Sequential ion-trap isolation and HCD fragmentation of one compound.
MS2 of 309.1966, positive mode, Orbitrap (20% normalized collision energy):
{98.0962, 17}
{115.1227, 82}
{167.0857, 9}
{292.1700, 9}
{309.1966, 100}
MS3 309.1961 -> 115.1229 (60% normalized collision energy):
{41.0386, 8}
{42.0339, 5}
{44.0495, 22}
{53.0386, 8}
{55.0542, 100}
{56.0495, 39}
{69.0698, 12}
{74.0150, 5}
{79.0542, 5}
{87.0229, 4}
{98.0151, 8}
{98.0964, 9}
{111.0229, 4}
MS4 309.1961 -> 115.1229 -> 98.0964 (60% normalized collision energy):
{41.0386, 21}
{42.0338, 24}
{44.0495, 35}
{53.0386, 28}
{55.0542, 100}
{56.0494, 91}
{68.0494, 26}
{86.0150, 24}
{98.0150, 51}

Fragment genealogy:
C20H25N2O+ -(C14H10O)-> C6H15N2+ -(H3N)-> C6H12N+
ADDUCT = [M+H]+
FORMULA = C20H24N2O
SMILES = CC1CC(CN)CN1C(=O)Cc1ccc(-c2ccccc2)cc1
